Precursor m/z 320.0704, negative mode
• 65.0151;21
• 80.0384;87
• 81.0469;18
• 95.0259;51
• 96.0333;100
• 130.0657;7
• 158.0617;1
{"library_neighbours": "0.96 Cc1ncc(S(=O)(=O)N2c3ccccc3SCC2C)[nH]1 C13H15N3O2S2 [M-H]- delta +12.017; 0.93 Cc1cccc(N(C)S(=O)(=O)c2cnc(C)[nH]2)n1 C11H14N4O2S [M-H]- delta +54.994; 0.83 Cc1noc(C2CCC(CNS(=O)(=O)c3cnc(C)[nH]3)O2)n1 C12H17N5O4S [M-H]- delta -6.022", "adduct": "[M-H]-", "formula": "C14H15N3O4S", "smiles": "c1(S(=O)(=O)N2CC(CC(=O)O)c3ccccc32)cnc(C)[nH]1", "instrument": "Bruker timsTOF Pro 2", "collision_energy": "60 eV", "ccs": "163.8"}
